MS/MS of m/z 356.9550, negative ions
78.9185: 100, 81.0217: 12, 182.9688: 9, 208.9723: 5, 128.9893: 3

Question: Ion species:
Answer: [M-H]-
Question: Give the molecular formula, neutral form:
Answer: C12H11BrN2O4S
Question: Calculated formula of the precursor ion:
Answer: C12H10BrN2O4S-
Question: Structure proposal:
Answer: N(c1ccc(Br)c(C)c1)S(=O)(=O)c1c[nH]c(C(=O)O)c1
Question: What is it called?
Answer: 4-[(4-bromo-3-methylphenyl)sulfamoyl]-1H-pyrrole-2-carboxylic acid
Question: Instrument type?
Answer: Bruker timsTOF Pro 2
Question: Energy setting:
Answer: 60 eV
Question: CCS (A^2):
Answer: 166.6
